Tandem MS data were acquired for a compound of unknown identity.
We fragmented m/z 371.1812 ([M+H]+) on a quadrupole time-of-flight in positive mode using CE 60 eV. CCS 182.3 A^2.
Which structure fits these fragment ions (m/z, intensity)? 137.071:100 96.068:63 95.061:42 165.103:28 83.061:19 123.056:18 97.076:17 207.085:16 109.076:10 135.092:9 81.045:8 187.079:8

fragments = 165.103 C9H13N2O+, 137.071 C7H9N2O+, 95.061 C5H7N2+
formula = C16H21F3N6O
groups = aniline nitrogen, imidazole, pyrimidine, trifluoromethyl
smiles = CN(C)c1cc(C(F)(F)F)nc(NC2CCCOC2c2nccn2C)n1
